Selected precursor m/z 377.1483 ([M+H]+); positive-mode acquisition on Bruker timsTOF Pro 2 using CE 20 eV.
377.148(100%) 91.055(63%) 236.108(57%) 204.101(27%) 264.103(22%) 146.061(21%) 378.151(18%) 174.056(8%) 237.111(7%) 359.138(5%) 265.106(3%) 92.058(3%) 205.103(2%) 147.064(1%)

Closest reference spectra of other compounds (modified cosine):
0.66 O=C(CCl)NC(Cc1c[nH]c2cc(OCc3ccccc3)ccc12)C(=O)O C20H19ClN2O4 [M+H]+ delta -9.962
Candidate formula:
C20H19F3N2O2
Which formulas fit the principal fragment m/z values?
359.138 C20H18F3N2O+; 264.103 C17H14NO2+; 204.101 C10H13F3N+; 174.056 C10H8NO2+
What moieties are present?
amide; lactam; benzene ring; trifluoromethyl
Output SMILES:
O=C1Nc2ccccc2C1CC(=O)N(CCC(F)(F)F)Cc1ccccc1
Compound:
N-benzyl-2-(2-oxo-2,3-dihydro-1H-indol-3-yl)-N-(3,3,3-trifluoropropyl)acetamide
